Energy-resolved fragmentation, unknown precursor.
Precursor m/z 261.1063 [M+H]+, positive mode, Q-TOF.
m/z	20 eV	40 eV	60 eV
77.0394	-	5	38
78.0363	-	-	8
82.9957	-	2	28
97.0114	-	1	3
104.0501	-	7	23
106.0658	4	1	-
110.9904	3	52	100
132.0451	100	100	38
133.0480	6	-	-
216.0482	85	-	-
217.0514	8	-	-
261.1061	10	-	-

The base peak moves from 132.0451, C8H6NO+, at the lowest energy to 110.9904, C5H3OS+, at the highest.
1. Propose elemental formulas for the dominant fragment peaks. 216.0482 C12H10NOS+, 132.0451 C8H6NO+, 110.9904 C5H3OS+, 104.0501 C7H6N+, 82.9957 C4H3S+, 77.0394 C6H5+
2. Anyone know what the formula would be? C14H16N2OS
3. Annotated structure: CCNCc1ccccc1NC(=O)c1ccsc1
4. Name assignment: N-{2-[(ethylamino)methyl]phenyl}thiophene-3-carboxamide
